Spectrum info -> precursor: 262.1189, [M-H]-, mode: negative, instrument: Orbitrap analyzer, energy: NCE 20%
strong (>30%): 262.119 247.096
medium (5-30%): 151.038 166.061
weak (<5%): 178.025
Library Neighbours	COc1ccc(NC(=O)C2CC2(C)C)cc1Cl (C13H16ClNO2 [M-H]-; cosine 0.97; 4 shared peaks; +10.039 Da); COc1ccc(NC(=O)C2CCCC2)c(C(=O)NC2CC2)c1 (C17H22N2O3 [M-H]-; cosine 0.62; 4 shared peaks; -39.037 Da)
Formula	C13H17N3O3
Smiles	c1(OC)ncc(NC(=O)C2CC2(C)C)cc1C(N)=O
